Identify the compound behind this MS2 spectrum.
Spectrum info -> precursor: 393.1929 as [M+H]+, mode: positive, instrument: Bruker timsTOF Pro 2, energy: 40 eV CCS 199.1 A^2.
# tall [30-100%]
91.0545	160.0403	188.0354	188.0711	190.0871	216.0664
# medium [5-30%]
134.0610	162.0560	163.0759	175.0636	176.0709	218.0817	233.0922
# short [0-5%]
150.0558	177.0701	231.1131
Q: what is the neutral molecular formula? C22H24N4O3
Assigned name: 1-(2,3-dihydro-1,4-benzodioxin-6-yl)-5-methyl-N-(1-phenylbutan-2-yl)-1H-1,2,3-triazole-4-carboxamide
2D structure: CCC(Cc1ccccc1)NC(=O)c1nnn(-c2ccc3c(c2)OCCO3)c1C
